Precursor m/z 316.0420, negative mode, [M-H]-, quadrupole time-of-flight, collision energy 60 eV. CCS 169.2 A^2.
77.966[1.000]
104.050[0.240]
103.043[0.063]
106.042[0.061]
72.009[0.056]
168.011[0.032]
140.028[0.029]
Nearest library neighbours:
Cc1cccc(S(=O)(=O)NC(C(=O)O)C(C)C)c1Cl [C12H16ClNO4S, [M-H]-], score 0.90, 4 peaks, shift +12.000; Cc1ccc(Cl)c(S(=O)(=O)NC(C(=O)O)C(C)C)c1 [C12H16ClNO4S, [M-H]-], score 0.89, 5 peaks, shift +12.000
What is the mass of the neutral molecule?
317.0489
Neutral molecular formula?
C13H16ClNO4S
functional_groups:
carboxylic acid, sulfonamide, benzene ring, aryl chloride
Structure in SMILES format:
O=C(O)C(CC(=C)C)NS(=O)(=O)c1ccc(C)cc1Cl
